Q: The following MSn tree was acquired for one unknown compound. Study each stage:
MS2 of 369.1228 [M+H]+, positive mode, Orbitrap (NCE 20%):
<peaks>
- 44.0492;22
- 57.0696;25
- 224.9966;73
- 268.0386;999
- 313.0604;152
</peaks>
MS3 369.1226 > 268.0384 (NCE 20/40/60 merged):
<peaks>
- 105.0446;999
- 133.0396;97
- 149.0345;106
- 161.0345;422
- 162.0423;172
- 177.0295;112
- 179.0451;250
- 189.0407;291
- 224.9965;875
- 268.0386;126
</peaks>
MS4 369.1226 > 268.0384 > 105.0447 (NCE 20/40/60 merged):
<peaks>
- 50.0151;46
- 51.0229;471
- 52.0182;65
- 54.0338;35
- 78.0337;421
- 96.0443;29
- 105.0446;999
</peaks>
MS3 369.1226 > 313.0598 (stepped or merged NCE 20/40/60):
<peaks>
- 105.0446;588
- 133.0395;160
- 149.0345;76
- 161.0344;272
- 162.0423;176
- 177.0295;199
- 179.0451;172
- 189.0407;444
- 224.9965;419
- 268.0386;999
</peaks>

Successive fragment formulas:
C15H21N4O5S+ -(C5H11NO)-> C10H10N3O4S+
C15H21N4O5S+ -(C4H8)-> C11H13N4O5S+
Based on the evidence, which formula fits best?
C15H20N4O5S
In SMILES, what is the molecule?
CC(NS(=O)(=O)c1ccc2[nH]c(=O)c(=O)[nH]c2c1)C(=O)NC(C)(C)C
Compound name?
N-tert-butyl-2-(2,3-dioxo-1,2,3,4-tetrahydroquinoxaline-6-sulfonamido)propanamide
